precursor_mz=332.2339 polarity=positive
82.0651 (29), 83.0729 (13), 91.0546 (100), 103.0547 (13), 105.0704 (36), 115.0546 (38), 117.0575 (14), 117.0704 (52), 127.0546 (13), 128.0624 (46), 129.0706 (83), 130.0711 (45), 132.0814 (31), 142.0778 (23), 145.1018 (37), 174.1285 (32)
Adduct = [M+H]+
Candidate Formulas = C19H29N3O2 (+2.0 ppm), C14H29F4N3O (+5.9 ppm), C12H26FN9O (+6.6 ppm), C14H27F2N7 (-9.0 ppm), C16H30F5N (-9.7 ppm); 13 CHNOPSFCl formulas within 10 ppm
Formula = C19H29N3O2
Fragments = 129.0706 C10H9+; 128.0624 C10H8+; 117.0704 C9H9+; 115.0546 C9H7+; 91.0546 C7H7+
Smiles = CC1(C)OCCC1NC(=O)N1CCC(CN)(c2ccccc2)CC1
Instrument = Bruker timsTOF Pro 2
Collision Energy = 60 eV
Ccs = 182.9
